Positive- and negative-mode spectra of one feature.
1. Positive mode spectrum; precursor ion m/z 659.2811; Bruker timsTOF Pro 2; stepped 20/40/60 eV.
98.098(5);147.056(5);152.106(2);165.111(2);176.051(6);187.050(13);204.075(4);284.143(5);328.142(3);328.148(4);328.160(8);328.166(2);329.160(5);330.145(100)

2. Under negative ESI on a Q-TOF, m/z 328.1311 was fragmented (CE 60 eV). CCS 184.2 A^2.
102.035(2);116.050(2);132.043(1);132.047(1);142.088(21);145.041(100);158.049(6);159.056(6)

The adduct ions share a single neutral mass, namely 329.1369 from 659.2811 as [2M+H]+, 329.1384 from 328.1311 as [M-H]-.
Empirical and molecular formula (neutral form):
C17H19N3O4
Label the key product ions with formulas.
from the [2M+H]+ precursor, 330.145 C17H20N3O4+; 204.075 C10H10N3O2+; 187.050 C10H7N2O2+; 147.056 C8H7N2O+; 98.098 C6H12N+
Annotated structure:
O=C(Cn1cnc2ccccc2c1=O)NC1(C(=O)O)CCCCC1
